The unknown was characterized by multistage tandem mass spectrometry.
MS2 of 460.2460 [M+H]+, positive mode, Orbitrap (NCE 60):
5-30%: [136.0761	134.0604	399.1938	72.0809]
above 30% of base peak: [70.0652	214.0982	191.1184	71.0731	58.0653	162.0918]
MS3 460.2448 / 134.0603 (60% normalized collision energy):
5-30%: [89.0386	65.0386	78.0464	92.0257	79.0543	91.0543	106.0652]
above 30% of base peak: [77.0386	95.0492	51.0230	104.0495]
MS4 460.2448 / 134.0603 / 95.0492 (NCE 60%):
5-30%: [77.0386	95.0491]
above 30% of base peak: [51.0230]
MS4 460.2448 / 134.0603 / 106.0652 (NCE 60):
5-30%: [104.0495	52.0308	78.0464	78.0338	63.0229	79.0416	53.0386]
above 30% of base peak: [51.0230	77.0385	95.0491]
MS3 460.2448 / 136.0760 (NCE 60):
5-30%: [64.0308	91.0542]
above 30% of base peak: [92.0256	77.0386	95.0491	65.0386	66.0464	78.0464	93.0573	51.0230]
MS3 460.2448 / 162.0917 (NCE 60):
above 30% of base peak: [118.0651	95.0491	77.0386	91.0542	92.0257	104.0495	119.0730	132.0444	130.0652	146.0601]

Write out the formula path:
C25H30N7O2+, minus C17H22N6O gives C8H8NO+, minus C2HN gives C6H7O+
C25H30N7O2+, minus C17H22N6O gives C8H8NO+, minus CO gives C7H8N+
C25H30N7O2+, minus C17H20N6O gives C8H10NO+
C25H30N7O2+, minus C15H18N6O gives C10H12NO+
formula	C25H29N7O2
class	Piperazines
name	ERK5-IN-1
smiles	COc1cc(N2CCN(C)CC2)ccc1Nc1ncc2c(n1)N(C)c1ccccc1C(=O)N2C
